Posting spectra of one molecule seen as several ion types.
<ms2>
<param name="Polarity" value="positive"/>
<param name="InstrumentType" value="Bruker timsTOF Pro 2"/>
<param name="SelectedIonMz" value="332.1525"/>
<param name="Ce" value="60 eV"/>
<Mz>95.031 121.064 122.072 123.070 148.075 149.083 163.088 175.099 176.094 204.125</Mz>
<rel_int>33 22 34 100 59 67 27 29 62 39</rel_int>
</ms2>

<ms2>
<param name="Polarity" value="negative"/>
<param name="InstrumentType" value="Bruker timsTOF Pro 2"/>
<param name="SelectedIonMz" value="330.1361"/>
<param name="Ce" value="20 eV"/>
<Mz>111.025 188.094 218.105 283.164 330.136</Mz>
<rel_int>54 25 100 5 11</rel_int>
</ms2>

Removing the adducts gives 331.1452 from 332.1525 as [M+H]+, 331.1434 from 330.1361 as [M-H]-.
{"formula": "C16H18FN5O2", "fragments": "from the [M+H]+ precursor, 148.075 C9H10NO+, 121.064 C8H9O+, 95.031 C6H4F+", "smiles": "CCc1cc(NCC(O)COc2cccc(F)c2)n2ncnc2n1"}
